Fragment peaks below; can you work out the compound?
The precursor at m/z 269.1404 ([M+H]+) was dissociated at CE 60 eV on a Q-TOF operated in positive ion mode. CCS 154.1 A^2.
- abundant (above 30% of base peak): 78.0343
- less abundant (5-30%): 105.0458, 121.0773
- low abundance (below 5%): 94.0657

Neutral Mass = 268.1324
Precursor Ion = C15H17N4O+
Formula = C15H16N4O
Groups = amide; aniline nitrogen; pyridine; piperazine
Smiles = O=C(c1ccccn1)N1CCN(c2ccccn2)CC1
